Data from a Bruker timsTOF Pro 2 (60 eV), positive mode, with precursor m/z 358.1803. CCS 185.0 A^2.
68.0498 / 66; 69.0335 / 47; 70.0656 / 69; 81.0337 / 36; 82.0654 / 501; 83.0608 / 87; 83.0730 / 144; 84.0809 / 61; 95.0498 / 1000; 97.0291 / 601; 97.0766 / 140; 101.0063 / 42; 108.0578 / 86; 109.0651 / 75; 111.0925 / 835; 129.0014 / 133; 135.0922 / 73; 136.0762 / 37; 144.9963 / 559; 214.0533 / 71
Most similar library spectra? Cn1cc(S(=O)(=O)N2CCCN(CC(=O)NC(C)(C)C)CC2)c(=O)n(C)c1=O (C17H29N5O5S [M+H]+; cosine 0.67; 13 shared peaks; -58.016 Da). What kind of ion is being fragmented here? [M+H]+. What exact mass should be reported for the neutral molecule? 357.1722. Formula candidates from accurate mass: C16H27N3O4S (+2.2 ppm), C19H23F4NO (+4.0 ppm), C10H28N7O3PS (+5.1 ppm), C11H25F2N7O2S (-7.9 ppm); 55 CHNOPSFCl formulas within 10 ppm. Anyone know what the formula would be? C16H27N3O4S. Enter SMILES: c1cc(C)oc1S(=O)(=O)N1CCCN(CC(=O)N(CC)CC)CC1.
